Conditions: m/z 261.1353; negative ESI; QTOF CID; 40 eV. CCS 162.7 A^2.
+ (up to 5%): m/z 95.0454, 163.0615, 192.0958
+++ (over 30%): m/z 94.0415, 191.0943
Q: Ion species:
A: [M-H]-
Q: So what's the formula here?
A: C13H18N4O2
Q: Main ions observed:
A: 191.0943 C9H11N4O-; 163.0615 C7H7N4O-; 94.0415 C4H4N3-
Q: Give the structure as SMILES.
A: CCCC(=O)N1CCCC1C(=O)Nc1cnccn1
